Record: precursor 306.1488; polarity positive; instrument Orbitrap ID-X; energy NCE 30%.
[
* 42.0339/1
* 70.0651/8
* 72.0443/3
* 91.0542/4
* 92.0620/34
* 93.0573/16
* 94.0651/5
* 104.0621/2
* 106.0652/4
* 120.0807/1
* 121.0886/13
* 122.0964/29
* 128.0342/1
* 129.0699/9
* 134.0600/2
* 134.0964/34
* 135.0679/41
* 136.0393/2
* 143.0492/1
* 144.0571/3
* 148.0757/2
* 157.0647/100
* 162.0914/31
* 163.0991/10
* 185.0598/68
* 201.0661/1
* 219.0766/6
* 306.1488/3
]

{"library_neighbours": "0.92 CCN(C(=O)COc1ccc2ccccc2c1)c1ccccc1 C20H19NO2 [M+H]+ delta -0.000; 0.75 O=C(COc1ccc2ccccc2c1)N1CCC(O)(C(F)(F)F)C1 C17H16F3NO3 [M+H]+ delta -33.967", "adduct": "[M+H]+", "formula": "C20H19NO2", "smiles": "CCN(C(=O)COc1cccc2ccccc12)c1ccccc1"}
